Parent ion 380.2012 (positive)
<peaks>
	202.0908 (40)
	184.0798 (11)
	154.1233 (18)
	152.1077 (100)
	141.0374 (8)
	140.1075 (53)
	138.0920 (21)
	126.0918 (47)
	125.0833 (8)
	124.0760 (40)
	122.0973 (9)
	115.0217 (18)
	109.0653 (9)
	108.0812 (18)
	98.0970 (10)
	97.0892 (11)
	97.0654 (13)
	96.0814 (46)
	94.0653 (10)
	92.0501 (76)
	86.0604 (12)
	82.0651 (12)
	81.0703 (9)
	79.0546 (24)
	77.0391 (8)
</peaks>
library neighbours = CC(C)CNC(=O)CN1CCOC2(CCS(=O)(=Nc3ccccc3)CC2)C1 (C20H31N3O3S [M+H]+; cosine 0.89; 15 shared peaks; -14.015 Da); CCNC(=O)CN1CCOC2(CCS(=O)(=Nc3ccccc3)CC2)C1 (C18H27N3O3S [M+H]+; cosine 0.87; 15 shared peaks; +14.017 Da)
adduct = [M+H]+
formula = C19H29N3O3S
fragments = 152.1077 C9H14NO+, 140.1075 C8H14NO+, 126.0918 C7H12NO+, 96.0814 C6H10N+, 92.0501 C6H6N+
rdbe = 7
smiles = CCN(C)C(=O)CN1CCOC2(CCS(=O)(=Nc3ccccc3)CC2)C1
instrument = Bruker timsTOF Pro 2
collision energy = 60 eV
ccs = 191.6
